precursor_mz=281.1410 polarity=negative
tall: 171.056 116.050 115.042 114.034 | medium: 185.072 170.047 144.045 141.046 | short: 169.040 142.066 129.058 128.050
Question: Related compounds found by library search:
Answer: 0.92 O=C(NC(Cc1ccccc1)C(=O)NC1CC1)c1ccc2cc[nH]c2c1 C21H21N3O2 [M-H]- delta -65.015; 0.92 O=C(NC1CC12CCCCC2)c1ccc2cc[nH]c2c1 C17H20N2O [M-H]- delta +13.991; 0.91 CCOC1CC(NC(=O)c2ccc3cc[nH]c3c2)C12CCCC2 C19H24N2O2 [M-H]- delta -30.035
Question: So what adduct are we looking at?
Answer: [M-H]-
Question: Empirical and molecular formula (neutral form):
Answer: C16H18N4O
Question: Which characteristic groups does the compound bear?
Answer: amide; benzene ring; indole; pyrazole
Question: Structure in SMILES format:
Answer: Cn1cc(CCCNC(=O)c2ccc3cc[nH]c3c2)cn1
Question: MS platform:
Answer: Bruker timsTOF Pro 2
Question: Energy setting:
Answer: 60 eV
Question: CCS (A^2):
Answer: 165.5
